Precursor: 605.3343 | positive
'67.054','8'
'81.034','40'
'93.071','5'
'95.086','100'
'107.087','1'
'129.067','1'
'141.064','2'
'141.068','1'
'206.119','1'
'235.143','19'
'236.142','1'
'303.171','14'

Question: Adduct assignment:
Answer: [2M+H]+
Question: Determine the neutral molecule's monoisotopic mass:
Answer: 302.1630
Question: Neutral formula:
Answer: C17H22N2O3
Question: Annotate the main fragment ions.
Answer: 303.171 C17H23N2O3+; 235.143 C13H19N2O2+; 95.086 C7H11+; 93.071 C7H9+; 81.034 C5H5O+; 67.054 C5H7+
Question: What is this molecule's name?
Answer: N-(dicyclopropylmethyl)-1-[(furan-2-yl)methyl]-5-oxopyrrolidine-3-carboxamide
Question: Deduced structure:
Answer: O=C(NC(C1CC1)C1CC1)C1CC(=O)N(Cc2ccco2)C1
Question: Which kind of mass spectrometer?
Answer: Bruker timsTOF Pro 2
Question: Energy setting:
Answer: 40 eV
Question: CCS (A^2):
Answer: 247.5
